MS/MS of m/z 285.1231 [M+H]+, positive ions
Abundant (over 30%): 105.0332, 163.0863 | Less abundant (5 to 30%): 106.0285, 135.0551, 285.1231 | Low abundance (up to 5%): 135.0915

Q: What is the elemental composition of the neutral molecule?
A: C16H16N2O3
Q: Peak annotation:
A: 163.0863 C9H11N2O+, 106.0285 C6H4NO+, 105.0332 C7H5O+
Q: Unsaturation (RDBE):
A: 10
Q: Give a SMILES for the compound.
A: c1cnccc1C(=O)NCCCOC(=O)c1ccccc1
Q: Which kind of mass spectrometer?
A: Orbitrap ID-X
Q: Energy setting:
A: 30% (normalized)
